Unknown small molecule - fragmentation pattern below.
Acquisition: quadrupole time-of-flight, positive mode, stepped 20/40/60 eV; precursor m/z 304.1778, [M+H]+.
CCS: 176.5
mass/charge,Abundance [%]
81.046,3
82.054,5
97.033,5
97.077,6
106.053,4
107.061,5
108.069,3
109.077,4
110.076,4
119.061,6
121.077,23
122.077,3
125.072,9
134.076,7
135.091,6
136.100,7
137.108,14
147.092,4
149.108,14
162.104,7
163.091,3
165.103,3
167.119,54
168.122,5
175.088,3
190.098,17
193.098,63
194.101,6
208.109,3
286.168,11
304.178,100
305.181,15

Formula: C15H21N5O2
Smiles: CCn1cc(NC(=O)C2CCOC2c2nccn2CC)cn1
